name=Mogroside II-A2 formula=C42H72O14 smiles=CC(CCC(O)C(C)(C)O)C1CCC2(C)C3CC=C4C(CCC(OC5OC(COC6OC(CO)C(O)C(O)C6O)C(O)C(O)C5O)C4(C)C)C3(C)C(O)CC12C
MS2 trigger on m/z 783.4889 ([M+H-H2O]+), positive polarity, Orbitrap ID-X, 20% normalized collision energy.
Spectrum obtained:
[
85.0279	0.25
127.1112	0.12
145.0488	0.20
163.0596	0.18
423.3621	1.00
441.3733	0.77
459.3837	0.17
]
